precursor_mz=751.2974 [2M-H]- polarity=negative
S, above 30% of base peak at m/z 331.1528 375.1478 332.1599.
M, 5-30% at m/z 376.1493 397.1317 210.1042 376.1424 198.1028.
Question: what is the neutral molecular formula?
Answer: C21H20N4O3
Question: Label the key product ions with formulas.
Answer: 375.1478 C21H19N4O3-; 210.1042 C13H12N3-; 198.1028 C12H12N3-
Question: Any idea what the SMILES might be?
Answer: O=C(O)c1ccc(C(=O)N2CCC(c3nc(-c4ccccc4)n[nH]3)CC2)cc1
Question: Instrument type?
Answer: Bruker timsTOF Pro 2
Question: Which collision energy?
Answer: 60 eV
Question: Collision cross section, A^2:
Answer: 260.8
